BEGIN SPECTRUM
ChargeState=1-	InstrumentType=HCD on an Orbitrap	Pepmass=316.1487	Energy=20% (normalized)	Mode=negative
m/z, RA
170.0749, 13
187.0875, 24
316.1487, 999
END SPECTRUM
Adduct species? [M-H]-
Q: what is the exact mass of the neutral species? 317.1562
Possible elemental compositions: C17H23N3OS (-0.7 ppm), C11H22F3N3O4 (-0.8 ppm), C9H25ClFN7S (-1.6 ppm); 14 CHNOPSFCl formulas within 5 ppm
MolecularFormula: C17H23N3OS
Annotated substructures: amide; benzene ring
Proposed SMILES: CC(C)(C)Cc1nnc(NC(=O)CCCc2ccccc2)s1
